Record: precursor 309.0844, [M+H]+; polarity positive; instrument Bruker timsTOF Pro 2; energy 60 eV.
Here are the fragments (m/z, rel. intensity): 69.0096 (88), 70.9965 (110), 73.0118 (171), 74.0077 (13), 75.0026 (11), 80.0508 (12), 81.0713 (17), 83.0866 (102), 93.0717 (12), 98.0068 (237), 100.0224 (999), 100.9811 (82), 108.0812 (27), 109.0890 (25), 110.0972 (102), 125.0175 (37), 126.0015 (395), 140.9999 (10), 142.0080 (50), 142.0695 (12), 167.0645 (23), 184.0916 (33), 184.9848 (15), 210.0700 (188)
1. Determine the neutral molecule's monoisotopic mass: 308.0766
2. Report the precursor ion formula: C13H17N4OS2+
3. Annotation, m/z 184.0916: C8H14N3S+
4. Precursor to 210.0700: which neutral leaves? C4H5NS
5. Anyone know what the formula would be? C13H16N4OS2
6. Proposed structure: Cc1ncsc1C(=O)Nc1nnc(CC2CCCC2)s1
